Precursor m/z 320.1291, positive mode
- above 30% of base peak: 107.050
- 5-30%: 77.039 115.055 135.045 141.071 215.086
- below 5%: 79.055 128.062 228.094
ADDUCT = [M+H]+
FORMULA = C20H17NO3
FRAGMENTS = 141.071 C11H9+, 135.045 C8H7O2+, 128.062 C10H8+, 107.050 C7H7O+, 79.055 C6H7+, 77.039 C6H5+
SMILES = O=C(Cc1cccc2ccccc12)NCc1ccc(C(=O)O)cc1
INSTRUMENT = Bruker timsTOF Pro 2
COLLISION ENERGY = 60 eV
CCS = 179.4
